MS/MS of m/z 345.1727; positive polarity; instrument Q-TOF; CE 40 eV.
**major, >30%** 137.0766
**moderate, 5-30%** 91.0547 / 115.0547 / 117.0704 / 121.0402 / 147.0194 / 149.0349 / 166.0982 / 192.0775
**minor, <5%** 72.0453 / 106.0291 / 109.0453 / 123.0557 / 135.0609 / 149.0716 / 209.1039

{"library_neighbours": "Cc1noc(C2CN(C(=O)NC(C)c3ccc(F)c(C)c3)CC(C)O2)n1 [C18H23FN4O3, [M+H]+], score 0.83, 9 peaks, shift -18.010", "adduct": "[M+H]+", "formula": "C18H21FN4O2", "fragments": "192.0775 C9H10N3O2+, 149.0349 C7H5N2O2+, 147.0194 C7H3N2O2+, 137.0766 C9H10F+, 135.0609 C9H8F+, 117.0704 C9H9+, 115.0547 C9H7+, 91.0547 C7H7+", "diagnostic_ions": "109.0453 = fluorobenzyl, 91.0547 = benzyl/tropylium", "smiles": "Cc1cc(F)ccc1C(C)NC(=O)Nc1ccc(C(=O)N(C)C)cn1", "name": "6-({[(1R)-1-(4-fluoro-2-methylphenyl)ethyl]carbamoyl}amino)-N,N-dimethylpyridine-3-carboxamide"}
